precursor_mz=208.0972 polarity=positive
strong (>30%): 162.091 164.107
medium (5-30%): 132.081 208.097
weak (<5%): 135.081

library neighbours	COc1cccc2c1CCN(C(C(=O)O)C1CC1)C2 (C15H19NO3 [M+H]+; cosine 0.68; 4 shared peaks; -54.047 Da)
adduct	[M+H]+
formula	C11H13NO3
neutral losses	CO2 (carbon dioxide) to 164.107, CH2O2 (formic acid (or H2O + CO)) to 162.091
smiles	c1ccc(OC)c2c1C(C(=O)O)NCC2
instrument	Orbitrap ID-X
collision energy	20% (normalized)
